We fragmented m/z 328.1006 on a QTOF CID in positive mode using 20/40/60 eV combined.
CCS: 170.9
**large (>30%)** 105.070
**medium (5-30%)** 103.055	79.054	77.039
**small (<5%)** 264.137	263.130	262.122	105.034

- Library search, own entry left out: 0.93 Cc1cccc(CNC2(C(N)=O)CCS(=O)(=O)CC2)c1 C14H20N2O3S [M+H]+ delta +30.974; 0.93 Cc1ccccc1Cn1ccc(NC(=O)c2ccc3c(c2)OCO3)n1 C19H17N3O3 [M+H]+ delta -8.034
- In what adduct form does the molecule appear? [M+H]+
- Mass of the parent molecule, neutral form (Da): 327.0929
- Formula: C18H17NO3S
- Formula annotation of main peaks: 105.070 C8H9+; 103.055 C8H7+; 79.054 C6H7+; 77.039 C6H5+
- Informative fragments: 77.039 = phenyl
- What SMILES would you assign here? c1ccccc1-c1cc(CS(=O)(=O)Cc2ccc(C)cc2)no1
